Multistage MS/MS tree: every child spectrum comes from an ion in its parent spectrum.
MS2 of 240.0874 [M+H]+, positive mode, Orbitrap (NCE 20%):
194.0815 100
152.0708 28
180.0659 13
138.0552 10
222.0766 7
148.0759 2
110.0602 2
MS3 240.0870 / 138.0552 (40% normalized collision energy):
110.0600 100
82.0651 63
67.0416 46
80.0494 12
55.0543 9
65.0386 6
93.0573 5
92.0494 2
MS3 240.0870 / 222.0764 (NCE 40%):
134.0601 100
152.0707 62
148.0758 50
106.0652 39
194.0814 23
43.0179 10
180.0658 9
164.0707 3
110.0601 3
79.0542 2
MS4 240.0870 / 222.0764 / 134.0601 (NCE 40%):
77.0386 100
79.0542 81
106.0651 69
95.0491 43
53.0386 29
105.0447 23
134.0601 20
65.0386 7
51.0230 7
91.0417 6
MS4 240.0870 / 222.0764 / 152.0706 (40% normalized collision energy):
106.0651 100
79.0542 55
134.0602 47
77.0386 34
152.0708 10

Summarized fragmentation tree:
C11H14NO5+, minus C4H6O3 gives C7H8NO2+
C11H14NO5+, minus H2O gives C11H12NO4+, minus C3H4O3 gives C8H8NO+
C11H14NO5+, minus H2O gives C11H12NO4+, minus C3H2O2 gives C8H10NO2+
Which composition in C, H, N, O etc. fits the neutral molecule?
C11H13NO5
Any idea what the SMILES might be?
CC(=O)c1[nH]cc(CCC(=O)O)c1CC(=O)O
